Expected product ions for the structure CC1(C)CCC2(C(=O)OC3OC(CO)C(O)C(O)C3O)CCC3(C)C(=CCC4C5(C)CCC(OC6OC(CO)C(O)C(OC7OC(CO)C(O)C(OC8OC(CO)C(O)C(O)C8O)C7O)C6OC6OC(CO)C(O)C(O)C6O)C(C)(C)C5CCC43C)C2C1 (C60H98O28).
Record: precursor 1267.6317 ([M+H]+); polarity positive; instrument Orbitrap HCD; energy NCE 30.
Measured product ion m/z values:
data = [(69.033, 5), (85.028, 86), (91.039, 9), (97.028, 19), (109.028, 5), (127.039, 34), (145.049, 100), (163.060, 40), (191.180, 4), (203.178, 4), (325.114, 8)]
